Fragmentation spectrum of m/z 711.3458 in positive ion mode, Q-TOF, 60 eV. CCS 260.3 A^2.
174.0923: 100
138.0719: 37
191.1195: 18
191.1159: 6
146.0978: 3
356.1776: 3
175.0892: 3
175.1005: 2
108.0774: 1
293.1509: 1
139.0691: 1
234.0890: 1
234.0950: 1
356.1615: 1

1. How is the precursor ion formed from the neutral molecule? [2M+H]+
2. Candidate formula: C20H22FN3O2
3. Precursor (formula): C40H45F2N6O4+
4. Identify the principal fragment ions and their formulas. 191.1159 C11H15N2O+; 138.0719 C8H9FN+
5. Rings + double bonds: 11
6. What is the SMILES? Cc1cc(F)ccc1NCC(=O)NCc1cccc(NC(=O)C2CC2)c1
